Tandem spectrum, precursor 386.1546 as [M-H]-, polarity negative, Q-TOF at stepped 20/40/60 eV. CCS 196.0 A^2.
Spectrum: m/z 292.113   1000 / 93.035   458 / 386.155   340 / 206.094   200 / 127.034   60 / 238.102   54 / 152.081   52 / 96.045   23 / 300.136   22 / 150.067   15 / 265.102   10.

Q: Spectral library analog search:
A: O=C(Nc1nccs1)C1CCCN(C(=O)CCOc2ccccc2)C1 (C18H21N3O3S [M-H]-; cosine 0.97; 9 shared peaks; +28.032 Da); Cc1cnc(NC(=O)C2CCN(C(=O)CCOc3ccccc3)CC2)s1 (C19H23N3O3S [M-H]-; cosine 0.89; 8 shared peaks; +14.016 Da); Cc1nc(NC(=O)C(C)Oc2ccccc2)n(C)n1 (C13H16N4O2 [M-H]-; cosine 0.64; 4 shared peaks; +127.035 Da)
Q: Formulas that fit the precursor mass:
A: C20H25N3O3S (+0.6 ppm), C10H23F2N9O3S (+1.6 ppm), C21H26NO4P (+5.0 ppm), C14H27F2N3O5S (-5.4 ppm); 95 CHNOPSFCl formulas within 10 ppm
Q: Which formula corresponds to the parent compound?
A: C20H25N3O3S
Q: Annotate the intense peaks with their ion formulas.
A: 292.113 C14H18N3O2S-; 238.102 C11H16N3OS-; 127.034 C5H7N2S-; 93.035 C6H5O-
Q: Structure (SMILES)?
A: CCc1cnc(NC(=O)C2CCCN(C(=O)CCOc3ccccc3)C2)s1
